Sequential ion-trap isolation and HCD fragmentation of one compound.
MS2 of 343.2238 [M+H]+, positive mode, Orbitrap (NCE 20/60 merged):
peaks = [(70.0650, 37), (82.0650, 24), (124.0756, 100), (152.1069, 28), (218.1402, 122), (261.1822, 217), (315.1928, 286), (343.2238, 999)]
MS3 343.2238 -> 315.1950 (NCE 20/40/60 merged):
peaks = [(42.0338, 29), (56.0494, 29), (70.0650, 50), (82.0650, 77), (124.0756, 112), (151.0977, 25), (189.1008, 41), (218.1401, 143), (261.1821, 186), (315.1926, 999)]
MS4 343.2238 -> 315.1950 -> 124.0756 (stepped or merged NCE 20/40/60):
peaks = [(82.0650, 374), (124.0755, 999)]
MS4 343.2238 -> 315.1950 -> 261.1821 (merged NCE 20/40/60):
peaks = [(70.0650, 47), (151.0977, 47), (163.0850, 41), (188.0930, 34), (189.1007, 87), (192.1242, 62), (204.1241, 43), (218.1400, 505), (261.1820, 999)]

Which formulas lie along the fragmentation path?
C18H27N6O+ -(C2H4)-> C16H23N6O+ -(C9H13N5)-> C7H10NO+
C18H27N6O+ -(C2H4)-> C16H23N6O+ -(C3H2O)-> C13H21N6+
{"formula": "C18H26N6O", "smiles": "CCCc1cc(N2CCN(C(=O)C3CCC3)CC2)nc2nnc(C)n12", "name": "1-CYCLOBUTANECARBONYL-4-{3-METHYL-5-PROPYL-[1,2,4]TRIAZOLO[4,3-A]PYRIMIDIN-7-YL}PIPERAZINE"}
